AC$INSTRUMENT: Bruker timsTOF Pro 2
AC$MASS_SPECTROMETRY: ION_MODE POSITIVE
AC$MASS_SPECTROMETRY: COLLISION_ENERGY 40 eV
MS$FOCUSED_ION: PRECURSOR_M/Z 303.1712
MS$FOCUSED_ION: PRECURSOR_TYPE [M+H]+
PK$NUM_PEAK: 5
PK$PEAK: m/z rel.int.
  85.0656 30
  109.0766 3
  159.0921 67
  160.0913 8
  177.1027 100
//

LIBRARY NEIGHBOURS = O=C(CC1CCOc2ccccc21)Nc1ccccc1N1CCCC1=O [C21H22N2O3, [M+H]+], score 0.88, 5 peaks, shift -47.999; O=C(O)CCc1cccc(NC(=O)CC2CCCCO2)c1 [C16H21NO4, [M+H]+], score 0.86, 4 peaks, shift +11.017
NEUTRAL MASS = 302.1630
CANDIDATE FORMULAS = C12H25F3N2OS (-0.2 ppm), C17H22N2O3 (+2.9 ppm), C16H27ClO3 (-3.1 ppm); 22 CHNOPSFCl formulas within 10 ppm
FORMULA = C17H22N2O3
PRECURSOR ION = C17H23N2O3+
SMILES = O=C(CC1CCCCO1)Nc1ccccc1N1CCCC1=O
